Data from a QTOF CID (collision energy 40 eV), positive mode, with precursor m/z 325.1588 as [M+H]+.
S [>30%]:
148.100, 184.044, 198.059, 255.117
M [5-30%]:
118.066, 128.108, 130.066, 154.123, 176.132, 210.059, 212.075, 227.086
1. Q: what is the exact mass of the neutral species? 324.1508
2. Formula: C16H24N2O3S
3. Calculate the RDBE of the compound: 6
4. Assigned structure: CC(C)C(=O)N1CCCN(c2ccccc2S(C)(=O)=O)CC1
